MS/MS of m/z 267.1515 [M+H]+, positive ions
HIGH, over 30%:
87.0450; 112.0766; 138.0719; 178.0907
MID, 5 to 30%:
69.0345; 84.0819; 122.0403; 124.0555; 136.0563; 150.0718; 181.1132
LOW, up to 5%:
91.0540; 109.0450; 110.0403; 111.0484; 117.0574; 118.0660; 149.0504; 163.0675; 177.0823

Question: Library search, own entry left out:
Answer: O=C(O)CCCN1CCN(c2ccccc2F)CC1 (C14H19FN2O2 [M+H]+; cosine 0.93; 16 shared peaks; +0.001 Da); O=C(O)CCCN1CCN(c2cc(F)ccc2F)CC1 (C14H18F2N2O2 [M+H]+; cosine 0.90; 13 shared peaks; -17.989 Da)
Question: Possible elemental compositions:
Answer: C16H23ClO (+1.8 ppm), C14H19FN2O2 (+4.4 ppm), C9H20ClFN6 (+7.6 ppm), C17H18N2O (+8.7 ppm), C9H17F3N6 (-9.2 ppm); 12 CHNOPSFCl formulas within 10 ppm
Question: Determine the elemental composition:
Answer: C14H19FN2O2
Question: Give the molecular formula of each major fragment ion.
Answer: 178.0907 C10H11FN2+, 150.0718 C9H9FN+, 138.0719 C8H9FN+, 136.0563 C8H7FN+, 112.0766 C6H10NO+, 87.0450 C4H7O2+, 84.0819 C5H10N+, 69.0345 C4H5O+
Question: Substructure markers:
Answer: 109.0450 = fluorobenzyl
Question: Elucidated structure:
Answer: O=C(O)CCCN1CCN(c2ccc(F)cc2)CC1
Question: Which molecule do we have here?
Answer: 4-[4-(4-fluorophenyl)piperazin-1-yl]butanoic acid
Question: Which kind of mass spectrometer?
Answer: Bruker timsTOF Pro 2
Question: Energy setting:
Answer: 40 eV
Question: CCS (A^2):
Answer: 161.8
